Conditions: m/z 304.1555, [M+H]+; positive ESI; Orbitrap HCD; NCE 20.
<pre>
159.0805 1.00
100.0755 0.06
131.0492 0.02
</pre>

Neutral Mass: 303.1471
Candidate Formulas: C18H17N5 (-0.6 ppm), C12H24F3NO2S (+0.8 ppm), C9H23ClFN5O3 (+2.9 ppm), C8H23FN5O4P (+3.5 ppm), C17H21NO4 (+3.8 ppm); 12 CHNOPSFCl formulas within 5 ppm
Formula: C17H21NO4
Groups: carboxylic acid, amide, benzene ring
Smiles: c1(C(=O)NC2(C(=O)O)CCOCC2)ccc(C2CCC2)cc1
